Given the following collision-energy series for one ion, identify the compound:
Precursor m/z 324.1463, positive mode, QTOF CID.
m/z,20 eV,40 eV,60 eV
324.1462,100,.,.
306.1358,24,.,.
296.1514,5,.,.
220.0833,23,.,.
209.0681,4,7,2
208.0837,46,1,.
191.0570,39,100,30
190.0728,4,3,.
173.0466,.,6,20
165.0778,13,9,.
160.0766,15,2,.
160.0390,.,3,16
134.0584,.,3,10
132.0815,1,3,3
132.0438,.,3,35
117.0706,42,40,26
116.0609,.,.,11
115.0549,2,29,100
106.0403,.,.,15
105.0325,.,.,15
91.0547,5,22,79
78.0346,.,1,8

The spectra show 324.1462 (C17H18N5O2+) as the strongest signal at low energy, with 115.0549 (C9H7+) taking its place at high energy.
Name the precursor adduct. [M+H]+. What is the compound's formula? C17H17N5O2. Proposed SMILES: O=C(NC1CC1c1ccccc1)c1nc2ncc(CCO)cn2n1. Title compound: 6-(2-hydroxyethyl)-N-[(1R,2S)-2-phenylcyclopropyl]-[1,2,4]triazolo[1,5-a]pyrimidine-2-carboxamide.
